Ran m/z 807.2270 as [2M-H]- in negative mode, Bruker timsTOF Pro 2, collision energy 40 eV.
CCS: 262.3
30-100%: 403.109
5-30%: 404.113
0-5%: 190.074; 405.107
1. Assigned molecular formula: C19H16N8OS
2. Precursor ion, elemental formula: C38H31N16O2S2-
3. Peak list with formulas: 403.109 C19H15N8OS-
4. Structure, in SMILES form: N#Cc1c(CCCNC(=O)c2nccnc2-c2nc3ccccc3s2)n[nH]c1N
5. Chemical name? N-[3-(5-amino-4-cyano-1H-pyrazol-3-yl)propyl]-3-(1,3-benzothiazol-2-yl)pyrazine-2-carboxamide
